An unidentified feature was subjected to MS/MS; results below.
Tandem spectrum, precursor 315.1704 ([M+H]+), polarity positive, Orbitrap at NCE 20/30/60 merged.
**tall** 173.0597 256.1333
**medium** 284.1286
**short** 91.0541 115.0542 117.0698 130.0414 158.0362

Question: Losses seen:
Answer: CH5N (methylamine) to 284.1286
Question: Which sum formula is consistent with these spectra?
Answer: C18H22N2O3
Question: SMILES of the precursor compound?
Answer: CCc1ccc2occ(C(=O)N3CCCCC3C(=O)NC)c2c1
